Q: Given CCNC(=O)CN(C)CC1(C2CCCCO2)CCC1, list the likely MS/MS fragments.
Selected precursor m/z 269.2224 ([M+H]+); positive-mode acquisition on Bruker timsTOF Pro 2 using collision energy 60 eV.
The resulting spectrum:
ABUNDANT: [69.0705 [C5H9+]; 77.0390 [C6H5+]; 79.0546 [C6H7+]; 91.0548 [C7H7+]]
LESS ABUNDANT: [67.0549 [C5H7+]; 81.0702 [C6H9+]; 82.0655; 93.0708 [C7H9+]; 94.0661 [C6H8N+]; 105.0705 [C8H9+]; 107.0860 [C8H11+]; 108.0812 [C7H10N+]; 110.0960 [C7H12N+]; 122.0965 [C8H12N+]]
LOW ABUNDANCE: [65.0389 [C5H5+]; 85.0656 [C5H9O+]; 86.0604 [C4H8NO+]; 95.0858 [C7H11+]; 124.1129 [C8H14N+]; 136.1108 [C9H14N+]]
